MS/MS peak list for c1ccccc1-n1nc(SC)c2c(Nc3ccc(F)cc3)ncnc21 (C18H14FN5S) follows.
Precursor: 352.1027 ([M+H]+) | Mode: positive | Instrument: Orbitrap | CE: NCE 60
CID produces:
	304.0994=100 C17H11FN5+
	336.0711=58 C17H11FN5S+
	277.0885=36
	305.1070=9 C17H12FN5+
	337.0790=9 C17H12FN5S+
	309.0607=8
	352.1024=7 C18H15FN5S+
	156.0553=7
	183.0663=6
	293.0419=5
	278.0963=5
	210.0774=4 C11H8N5+
